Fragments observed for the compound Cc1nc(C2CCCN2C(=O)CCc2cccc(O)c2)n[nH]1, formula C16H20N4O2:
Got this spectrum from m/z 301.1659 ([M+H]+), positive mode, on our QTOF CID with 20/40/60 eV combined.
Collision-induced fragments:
	(70.0660, 0.20) <C4H8N+>
	(84.0565, 0.63) <C3H6N3+>
	(107.0498, 0.12) <C7H7O+>
	(121.0654, 0.19) <C8H9O+>
	(136.0874, 0.22) <C7H10N3+>
	(153.1142, 1.00) <C7H13N4+>
	(301.1667, 0.69) <C16H21N4O2+>
